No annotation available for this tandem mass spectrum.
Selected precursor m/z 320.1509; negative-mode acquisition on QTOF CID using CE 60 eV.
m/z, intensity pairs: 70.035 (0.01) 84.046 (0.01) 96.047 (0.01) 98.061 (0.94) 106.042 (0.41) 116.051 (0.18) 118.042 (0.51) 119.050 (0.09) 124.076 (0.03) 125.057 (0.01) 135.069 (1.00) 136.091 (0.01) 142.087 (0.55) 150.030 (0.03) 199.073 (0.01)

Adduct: [M-H]-
Neutral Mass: 321.1576
Precursor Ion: C17H22NO5-
Formula: C17H23NO5
Groups: carboxylic acid, amide, methoxy, benzene ring
Smiles: COc1cc(C(=O)O)ccc1CCNC(=O)C1CC(C)OC1C
